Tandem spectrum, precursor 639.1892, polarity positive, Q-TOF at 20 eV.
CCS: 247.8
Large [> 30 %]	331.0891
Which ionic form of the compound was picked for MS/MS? [2M+Na]+
Neutral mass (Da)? 308.0995
Candidate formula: C15H17FN2O2S
